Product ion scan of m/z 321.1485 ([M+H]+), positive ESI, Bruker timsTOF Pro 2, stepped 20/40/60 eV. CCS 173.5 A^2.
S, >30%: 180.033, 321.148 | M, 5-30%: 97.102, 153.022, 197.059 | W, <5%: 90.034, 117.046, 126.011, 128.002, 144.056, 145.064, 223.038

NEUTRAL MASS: 320.1404
FORMULA: C16H21ClN4O
SMILES: CC(C)(C(=O)NCCc1cnc2c(Cl)cnn2c1)C1CCC1
NAME: N-(2-{3-chloropyrazolo[1,5-a]pyrimidin-6-yl}ethyl)-2-cyclobutyl-2-methylpropanamide
